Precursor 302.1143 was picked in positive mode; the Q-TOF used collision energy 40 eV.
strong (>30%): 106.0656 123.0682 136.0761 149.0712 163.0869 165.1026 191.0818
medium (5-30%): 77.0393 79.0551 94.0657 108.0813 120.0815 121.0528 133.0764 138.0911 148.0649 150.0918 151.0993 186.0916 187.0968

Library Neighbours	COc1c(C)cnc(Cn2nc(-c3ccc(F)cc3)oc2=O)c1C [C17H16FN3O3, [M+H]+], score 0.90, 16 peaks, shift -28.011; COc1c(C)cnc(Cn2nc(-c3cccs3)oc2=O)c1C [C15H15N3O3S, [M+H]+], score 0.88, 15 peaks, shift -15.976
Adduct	[M+H]+
Formula	C15H15N3O4
Fragments	151.0993 C9H13NO+; 150.0918 C9H12NO+; 136.0761 C8H10NO+; 123.0682 C7H9NO+; 121.0528 C7H7NO+; 120.0815 C8H10N+; 108.0813 C7H10N+; 106.0656 C7H8N+
Smiles	COc1c(C)cnc(Cn2nc(-c3ccco3)oc2=O)c1C
